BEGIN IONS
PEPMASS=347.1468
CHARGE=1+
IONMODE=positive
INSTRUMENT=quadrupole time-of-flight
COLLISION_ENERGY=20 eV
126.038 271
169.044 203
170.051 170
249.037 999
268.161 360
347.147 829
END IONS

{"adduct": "[M+H]+", "formula": "C15H26N2O3S2", "fragments": "268.161 C14H24N2OS+, 249.037 C8H13N2O3S2+, 170.051 C7H10N2OS+, 169.044 C7H9N2OS+, 126.038 C6H8NS+", "groups": "amide, sulfone, thiazole", "smiles": "CCC(CC)(CC)NC(=O)Cc1sc(CS(C)(=O)=O)nc1C"}
